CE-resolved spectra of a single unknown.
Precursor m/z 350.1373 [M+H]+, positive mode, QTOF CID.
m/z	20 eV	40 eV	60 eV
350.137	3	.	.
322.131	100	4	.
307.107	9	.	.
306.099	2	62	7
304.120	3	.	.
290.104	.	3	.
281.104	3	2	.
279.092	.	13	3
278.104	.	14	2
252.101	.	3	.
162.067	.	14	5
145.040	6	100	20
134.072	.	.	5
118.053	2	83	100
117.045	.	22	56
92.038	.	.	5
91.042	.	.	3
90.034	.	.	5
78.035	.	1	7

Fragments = 162.067 C8H8N3O+, 145.040 C8H5N2O+, 118.053 C7H6N2+, 117.045 C7H5N2+
Formula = C17H15N7O2
Smiles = COc1ccc(NC(=O)c2ccc3nccn3c2)cc1-n1nnnc1C
